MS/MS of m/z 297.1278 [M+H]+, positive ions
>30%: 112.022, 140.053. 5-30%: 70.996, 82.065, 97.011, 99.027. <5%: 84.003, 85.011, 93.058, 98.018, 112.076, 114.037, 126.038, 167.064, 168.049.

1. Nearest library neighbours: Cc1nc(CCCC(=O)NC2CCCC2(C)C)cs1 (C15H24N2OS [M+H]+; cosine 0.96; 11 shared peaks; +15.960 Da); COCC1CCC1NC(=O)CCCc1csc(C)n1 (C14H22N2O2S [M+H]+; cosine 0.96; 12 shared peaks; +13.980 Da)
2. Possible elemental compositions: C14H20N2O3S (+3.6 ppm), C12H22F2N2S2 (+4.3 ppm), C6H16F4N6O3 (-5.0 ppm), C13H23Cl2FN2 (-5.8 ppm); 33 CHNOPSFCl formulas within 10 ppm
3. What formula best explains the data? C14H20N2O3S
4. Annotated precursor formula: C14H21N2O3S+
5. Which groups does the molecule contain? carboxylic acid, amide, thiazole
6. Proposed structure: O=C(CCCc1csc(C)n1)NC1CCC(C(=O)O)C1
7. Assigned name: (1S,3R)-3-[4-(2-methyl-1,3-thiazol-4-yl)butanamido]cyclopentane-1-carboxylic acid
8. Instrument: Bruker timsTOF Pro 2
9. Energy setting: 60 eV
10. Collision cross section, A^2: 170.2
